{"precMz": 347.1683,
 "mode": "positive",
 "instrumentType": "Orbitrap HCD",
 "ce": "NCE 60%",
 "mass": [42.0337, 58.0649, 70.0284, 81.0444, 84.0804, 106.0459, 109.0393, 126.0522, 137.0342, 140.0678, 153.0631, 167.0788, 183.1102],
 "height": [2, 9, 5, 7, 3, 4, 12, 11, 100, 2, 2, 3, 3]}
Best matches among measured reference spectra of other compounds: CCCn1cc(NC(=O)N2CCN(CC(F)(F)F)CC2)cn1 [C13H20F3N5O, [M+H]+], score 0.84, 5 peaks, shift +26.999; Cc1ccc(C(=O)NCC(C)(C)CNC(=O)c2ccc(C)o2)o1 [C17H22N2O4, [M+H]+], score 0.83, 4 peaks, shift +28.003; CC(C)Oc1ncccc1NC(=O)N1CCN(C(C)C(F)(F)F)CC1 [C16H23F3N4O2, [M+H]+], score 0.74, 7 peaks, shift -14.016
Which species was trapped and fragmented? [M+H]+
Which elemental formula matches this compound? C15H21F3N4O2
Major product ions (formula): 137.0342 C6H5N2O2+, 126.0522 C4H7F3N+, 109.0393 C5H5N2O+, 81.0444 C4H5N2+, 58.0649 C3H8N+
Proposed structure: CCOc1ncccc1NC(=O)N1CCN(CC(F)(F)F)C(C)C1
